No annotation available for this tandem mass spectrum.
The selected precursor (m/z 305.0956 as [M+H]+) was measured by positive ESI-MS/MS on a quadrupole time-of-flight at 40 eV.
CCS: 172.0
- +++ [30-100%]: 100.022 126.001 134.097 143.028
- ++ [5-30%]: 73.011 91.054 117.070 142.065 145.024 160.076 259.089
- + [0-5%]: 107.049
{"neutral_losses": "CH2O2 (formic acid (or H2O + CO)) to 259.089", "formula": "C15H16N2O3S", "smiles": "CCC(NC(=O)c1scnc1C)(C(=O)O)c1ccccc1", "name": "2-[(4-methyl-1,3-thiazol-5-yl)formamido]-2-phenylbutanoic acid"}
